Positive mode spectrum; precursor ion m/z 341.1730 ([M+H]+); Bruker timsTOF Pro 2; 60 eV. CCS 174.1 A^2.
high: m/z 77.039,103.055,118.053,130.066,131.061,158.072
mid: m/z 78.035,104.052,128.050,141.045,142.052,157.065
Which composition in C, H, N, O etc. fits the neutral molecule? C17H20N6O2. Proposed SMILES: Cc1noc(C2CN(Cc3c[nH]nc3-c3cccnc3)CC(C)O2)n1.
